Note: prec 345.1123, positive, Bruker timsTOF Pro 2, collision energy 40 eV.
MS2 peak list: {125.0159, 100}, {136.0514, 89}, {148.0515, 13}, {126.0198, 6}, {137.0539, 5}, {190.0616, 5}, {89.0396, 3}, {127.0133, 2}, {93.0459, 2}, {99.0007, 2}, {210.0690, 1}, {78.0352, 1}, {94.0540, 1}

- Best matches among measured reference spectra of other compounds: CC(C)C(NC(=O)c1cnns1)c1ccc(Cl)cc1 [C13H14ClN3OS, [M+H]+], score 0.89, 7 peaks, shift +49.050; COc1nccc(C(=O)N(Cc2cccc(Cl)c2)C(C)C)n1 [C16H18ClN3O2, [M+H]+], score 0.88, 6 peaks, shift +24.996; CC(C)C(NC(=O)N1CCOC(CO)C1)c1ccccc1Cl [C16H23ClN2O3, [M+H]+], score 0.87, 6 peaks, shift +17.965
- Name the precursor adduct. [M+H]+
- Which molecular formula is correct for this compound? C17H17ClN4O2
- What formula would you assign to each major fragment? 190.0616 C9H8N3O2+, 136.0514 C6H6N3O+, 125.0159 C7H6Cl+
- Structure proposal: CN(Cc1ccc(Cl)cc1)C(=O)CCn1nc2ccccn2c1=O
